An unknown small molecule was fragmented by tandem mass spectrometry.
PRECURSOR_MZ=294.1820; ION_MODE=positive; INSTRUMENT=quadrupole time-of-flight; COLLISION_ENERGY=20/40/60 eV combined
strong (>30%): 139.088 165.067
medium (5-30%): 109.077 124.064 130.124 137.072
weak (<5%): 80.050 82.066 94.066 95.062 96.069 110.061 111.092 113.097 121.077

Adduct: [M+H]+
Neutral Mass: 293.1739
Fragments: 165.067 C8H9N2O2+, 139.088 C7H11N2O+, 137.072 C7H9N2O+, 130.124 C7H16NO+, 124.064 C6H8N2O+, 109.077 C6H9N2+, 94.066 C6H8N+
Formula: C15H23N3O3
Groups: urea; pyridine
Smiles: CCC(NC(=O)Nc1c(C)ccn(C)c1=O)C1CCCO1
